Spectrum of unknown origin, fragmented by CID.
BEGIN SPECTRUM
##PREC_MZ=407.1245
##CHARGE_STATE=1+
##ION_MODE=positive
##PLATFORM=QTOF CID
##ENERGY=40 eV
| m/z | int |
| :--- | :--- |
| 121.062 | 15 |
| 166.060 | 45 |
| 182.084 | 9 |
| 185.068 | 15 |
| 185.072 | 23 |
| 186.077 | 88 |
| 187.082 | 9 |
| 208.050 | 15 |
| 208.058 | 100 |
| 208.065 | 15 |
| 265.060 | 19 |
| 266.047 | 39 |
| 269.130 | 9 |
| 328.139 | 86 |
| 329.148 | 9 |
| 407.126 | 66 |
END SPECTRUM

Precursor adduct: [M+Na]+. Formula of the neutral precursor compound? C17H24N2O6S. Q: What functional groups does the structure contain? carboxylic acid; amide; aniline nitrogen; sulfonamide; benzene ring. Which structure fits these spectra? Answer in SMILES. Cc1ccccc1N(CC(=O)NC1(CC(=O)O)CCOCC1)S(C)(=O)=O.
